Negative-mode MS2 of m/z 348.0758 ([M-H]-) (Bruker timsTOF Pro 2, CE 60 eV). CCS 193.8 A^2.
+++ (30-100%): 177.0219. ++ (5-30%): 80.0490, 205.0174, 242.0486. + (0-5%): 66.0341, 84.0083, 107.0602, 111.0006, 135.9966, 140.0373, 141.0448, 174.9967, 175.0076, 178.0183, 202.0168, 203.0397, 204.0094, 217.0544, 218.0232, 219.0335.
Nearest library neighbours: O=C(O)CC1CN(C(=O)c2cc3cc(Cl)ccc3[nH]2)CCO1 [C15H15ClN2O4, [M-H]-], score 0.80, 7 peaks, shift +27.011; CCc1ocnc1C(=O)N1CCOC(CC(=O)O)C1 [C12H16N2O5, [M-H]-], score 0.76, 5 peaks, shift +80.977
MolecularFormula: C16H16ClN3O4
Annotate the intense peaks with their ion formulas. 242.0486 C13H9ClN3-; 205.0174 C10H6ClN2O-; 177.0219 C9H6ClN2-; 141.0448 C9H5N2-; 80.0490 C5H6N-
Substructures: carboxylic acid; amide; benzene ring; morpholine; pyrazole; aryl chloride
Record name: 2-{4-[3-(4-chlorophenyl)-1H-pyrazole-5-carbonyl]morpholin-2-yl}acetic acid
Identify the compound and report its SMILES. O=C(O)CC1CN(C(=O)c2cc(-c3ccc(Cl)cc3)n[nH]2)CCO1
